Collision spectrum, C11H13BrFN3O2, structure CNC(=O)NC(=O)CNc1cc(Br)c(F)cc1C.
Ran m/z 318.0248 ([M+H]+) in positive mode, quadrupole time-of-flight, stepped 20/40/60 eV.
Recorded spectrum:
215.983 100
136.057 15
115.051 11
286.983 10
137.064 8
108.038 5
186.956 5
109.045 4
CCS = 164.0
